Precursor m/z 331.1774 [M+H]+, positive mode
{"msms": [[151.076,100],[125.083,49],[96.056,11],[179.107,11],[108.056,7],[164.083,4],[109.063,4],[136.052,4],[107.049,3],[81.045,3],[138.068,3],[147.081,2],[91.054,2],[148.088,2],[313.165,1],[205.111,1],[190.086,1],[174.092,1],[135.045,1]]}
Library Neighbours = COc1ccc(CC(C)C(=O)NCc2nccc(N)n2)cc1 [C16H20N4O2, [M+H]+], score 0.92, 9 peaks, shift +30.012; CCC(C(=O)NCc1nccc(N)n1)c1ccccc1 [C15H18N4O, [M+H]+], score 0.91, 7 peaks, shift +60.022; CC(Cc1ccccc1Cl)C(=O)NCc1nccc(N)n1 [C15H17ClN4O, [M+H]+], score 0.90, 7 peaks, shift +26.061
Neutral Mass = 330.1692
Candidate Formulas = C17H22N4O3 (+2.8 ppm), C13H28ClFN2O4 (-6.2 ppm), C12H20F2N8O (-8.1 ppm); 37 CHNOPSFCl formulas within 10 ppm
Formula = C17H22N4O3
Fragments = 179.107 C11H15O2+; 164.083 C8H10N3O+; 151.076 C9H11O2+; 136.052 C6H6N3O+; 125.083 C5H9N4+; 109.063 C7H9O+; 108.056 C5H6N3+; 96.056 C4H6N3+
Smiles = N(Cc1nccc(N)n1)C(=O)C(C)Cc1ccc(OC)c(OC)c1
Instrument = Bruker timsTOF Pro 2
Collision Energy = 40 eV
Ccs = 171.8
